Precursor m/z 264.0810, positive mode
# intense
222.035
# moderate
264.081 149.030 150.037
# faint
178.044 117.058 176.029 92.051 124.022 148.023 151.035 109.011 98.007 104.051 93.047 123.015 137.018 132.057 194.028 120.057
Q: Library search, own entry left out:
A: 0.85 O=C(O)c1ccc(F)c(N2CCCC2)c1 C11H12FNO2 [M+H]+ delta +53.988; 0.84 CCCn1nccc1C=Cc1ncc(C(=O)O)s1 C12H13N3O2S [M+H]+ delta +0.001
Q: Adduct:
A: [M+H]+
Q: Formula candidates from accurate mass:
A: C10H18NO3PS (-3.0 ppm), C12H13N3O2S (+3.3 ppm), C11H15ClFNO3 (+4.8 ppm), C9H11F2N3O4 (+7.5 ppm), C14H14ClNO2 (+9.2 ppm); 31 CHNOPSFCl formulas within 10 ppm
Q: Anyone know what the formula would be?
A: C12H13N3O2S
Q: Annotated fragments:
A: 222.035 C9H8N3O2S+, 178.044 C8H8N3S+, 117.058 C8H7N+
Q: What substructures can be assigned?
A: carboxylic acid, pyrazole, thiazole
Q: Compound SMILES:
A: C(=Cc1ccnn1C(C)C)c1ncc(C(=O)O)s1
Q: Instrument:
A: Bruker timsTOF Pro 2
Q: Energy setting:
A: 20/40/60 eV combined
Q: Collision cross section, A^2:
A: 165.3
